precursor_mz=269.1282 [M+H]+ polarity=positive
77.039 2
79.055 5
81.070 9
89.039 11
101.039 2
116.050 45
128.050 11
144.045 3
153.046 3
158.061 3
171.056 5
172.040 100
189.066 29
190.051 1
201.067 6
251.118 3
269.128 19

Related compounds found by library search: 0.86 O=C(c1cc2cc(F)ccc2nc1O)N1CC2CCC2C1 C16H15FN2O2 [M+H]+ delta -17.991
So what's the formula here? C16H16N2O2
Marker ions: 77.039 = phenyl
Proposed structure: O=C(NCC1C2CCC21)c1cc2ccccc2[nH]c1=O
MS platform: Bruker timsTOF Pro 2
Which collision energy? stepped 20/40/60 eV
CCS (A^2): 161.5
